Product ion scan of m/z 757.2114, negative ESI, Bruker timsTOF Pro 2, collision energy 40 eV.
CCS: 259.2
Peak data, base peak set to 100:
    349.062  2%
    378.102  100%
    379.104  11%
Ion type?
[2M-H]-
Monoisotopic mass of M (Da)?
379.1090
Formula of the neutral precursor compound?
C18H21NO6S
